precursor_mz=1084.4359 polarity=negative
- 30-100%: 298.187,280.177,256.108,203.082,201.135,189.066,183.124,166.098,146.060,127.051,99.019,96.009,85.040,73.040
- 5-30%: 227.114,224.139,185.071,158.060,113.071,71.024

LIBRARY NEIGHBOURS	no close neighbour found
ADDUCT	[M+HCOO]-
FORMULA	C46H65N13O11S2
FRAGMENTS	201.135 C8H17N4O2-; 183.124 C8H15N4O-; 99.019 C3H3N2O2-; 85.040 C3H5N2O-; 73.040 C2H5N2O-
GROUPS	amide; lactam; primary amine; benzene ring; pyrrolidine
SMILES	C(C(N)=O)C1NC(=O)C(CCC(N)=O)NC(=O)C(Cc2ccccc2)NC(=O)C(Cc2ccccc2)NC(=O)C(N)CSSCC(C(=O)N2CCCC2C(=O)NC(CCCCN)C(=O)NCC(N)=O)NC1=O
NAME	Felypressin
INSTRUMENT	Orbitrap ID-X
COLLISION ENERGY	NCE 60
